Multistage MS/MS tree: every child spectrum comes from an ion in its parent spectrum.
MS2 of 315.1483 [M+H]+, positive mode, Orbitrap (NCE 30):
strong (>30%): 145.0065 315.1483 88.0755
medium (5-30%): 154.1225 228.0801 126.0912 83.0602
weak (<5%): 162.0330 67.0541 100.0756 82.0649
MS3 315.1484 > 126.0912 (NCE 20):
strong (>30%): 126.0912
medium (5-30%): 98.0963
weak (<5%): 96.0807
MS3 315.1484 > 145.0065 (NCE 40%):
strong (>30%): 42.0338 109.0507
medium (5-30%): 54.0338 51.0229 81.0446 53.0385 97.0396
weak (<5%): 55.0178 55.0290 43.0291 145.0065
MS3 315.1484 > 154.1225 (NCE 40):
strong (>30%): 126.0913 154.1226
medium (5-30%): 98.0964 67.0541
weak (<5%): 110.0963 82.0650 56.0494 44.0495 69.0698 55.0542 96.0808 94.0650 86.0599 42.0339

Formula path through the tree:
C13H23N4O3S+ -(C6H11N3O2S)-> C7H12NO+
C13H23N4O3S+ -(C9H18N2O)-> C4H5N2O2S+
C13H23N4O3S+ -(C4H7N3O2S)-> C9H16NO+
1. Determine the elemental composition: C13H22N4O3S
2. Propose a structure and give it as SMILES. Cn1cc(S(=O)(=O)NCC2(N3CCOCC3)CCC2)cn1
